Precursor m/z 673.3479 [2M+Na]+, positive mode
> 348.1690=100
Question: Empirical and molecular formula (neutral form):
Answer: C19H23N3O2
Question: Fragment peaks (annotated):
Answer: 348.1690 C19H23N3NaO2+
Question: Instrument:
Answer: Bruker timsTOF Pro 2
Question: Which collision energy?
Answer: 20 eV
Question: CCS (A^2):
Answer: 278.2
